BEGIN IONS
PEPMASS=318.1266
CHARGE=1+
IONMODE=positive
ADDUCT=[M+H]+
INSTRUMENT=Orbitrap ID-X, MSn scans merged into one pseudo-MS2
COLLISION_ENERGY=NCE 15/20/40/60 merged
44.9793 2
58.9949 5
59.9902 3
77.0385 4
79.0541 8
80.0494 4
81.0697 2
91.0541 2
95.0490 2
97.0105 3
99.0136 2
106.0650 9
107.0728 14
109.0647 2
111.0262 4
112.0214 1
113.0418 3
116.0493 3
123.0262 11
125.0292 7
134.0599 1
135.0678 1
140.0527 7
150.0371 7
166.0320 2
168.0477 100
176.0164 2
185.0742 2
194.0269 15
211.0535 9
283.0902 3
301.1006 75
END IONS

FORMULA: C16H19N3O2S
PRECURSOR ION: C16H20N3O2S+
FRAGMENTS: 301.1006 C16H17N2O2S+; 194.0269 C9H8NO2S+; 168.0477 C8H10NOS+; 123.0262 C7H7S+; 107.0728 C7H9N+
NEUTRAL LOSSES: H3N (ammonia) to 301.1006
SMILES: CCc1c(C)sc(NC(=O)Nc2ccc(C)cc2)c1C(N)=O
NAME: 4-ethyl-5-methyl-2-[(4-toluidinocarbonyl)amino]thiophene-3-carboxamide
